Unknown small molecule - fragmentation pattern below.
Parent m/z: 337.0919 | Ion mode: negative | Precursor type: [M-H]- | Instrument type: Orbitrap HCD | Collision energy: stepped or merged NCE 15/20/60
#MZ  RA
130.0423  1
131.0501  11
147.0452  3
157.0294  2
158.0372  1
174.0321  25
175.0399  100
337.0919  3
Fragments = 175.0399 C10H7O3-; 174.0321 C10H6O3-; 131.0501 C9H7O-
Formula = C16H18O8
Class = Organooxygen compounds / Carbohydrates and carbohydrate conjugates
Smiles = C1(O)C(Oc2ccc(O)c3cccc(O)c23)OC(CO)C(O)C1O
Name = alpha-Hydrojuglone 4-glucoside
